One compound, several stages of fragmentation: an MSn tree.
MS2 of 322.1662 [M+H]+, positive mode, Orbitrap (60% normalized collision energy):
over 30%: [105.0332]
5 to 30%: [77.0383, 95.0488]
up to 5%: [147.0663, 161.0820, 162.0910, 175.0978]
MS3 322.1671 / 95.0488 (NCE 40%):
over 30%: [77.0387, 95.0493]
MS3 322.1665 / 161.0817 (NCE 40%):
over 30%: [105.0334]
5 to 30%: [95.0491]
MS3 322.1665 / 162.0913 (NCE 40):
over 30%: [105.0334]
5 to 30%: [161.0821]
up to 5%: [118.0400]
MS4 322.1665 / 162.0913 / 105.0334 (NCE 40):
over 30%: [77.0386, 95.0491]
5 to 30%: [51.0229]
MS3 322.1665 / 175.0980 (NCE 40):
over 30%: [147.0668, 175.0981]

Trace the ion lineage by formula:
C18H20N5O+, minus C12H13N5 gives C6H7O+
C18H20N5O+, minus C10H11NO gives C8H9N4+
C18H20N5O+, minus C8H8N4 gives C10H12NO+, minus C3H7N gives C7H5O+
C18H20N5O+, minus C9H9NO gives C9H11N4+
Formula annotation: C18H19N5O. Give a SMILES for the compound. O=C(c1ccccc1)N1CCCN(c2ncnc3[nH]ccc23)CC1.
